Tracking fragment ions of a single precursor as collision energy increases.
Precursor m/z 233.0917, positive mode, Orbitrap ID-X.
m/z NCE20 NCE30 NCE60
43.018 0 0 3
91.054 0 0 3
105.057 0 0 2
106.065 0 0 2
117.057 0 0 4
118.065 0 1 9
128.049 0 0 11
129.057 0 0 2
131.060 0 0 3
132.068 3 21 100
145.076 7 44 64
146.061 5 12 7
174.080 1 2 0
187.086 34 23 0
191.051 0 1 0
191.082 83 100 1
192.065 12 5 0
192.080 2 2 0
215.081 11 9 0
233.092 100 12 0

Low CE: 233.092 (C12H13N2O3+) most intense. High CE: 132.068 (C8H8N2+) most intense.
ADDUCT	[M+H]+
FRAGMENTS	215.081 C12H11N2O2+; 191.082 C10H11N2O2+; 187.086 C11H11N2O+; 146.061 C9H8NO+; 145.076 C9H9N2+; 132.068 C8H8N2+; 128.049 C9H6N+
FORMULA	C12H12N2O3
SMILES	CC(=O)Nc1cccc2c1ccn2CC(=O)O
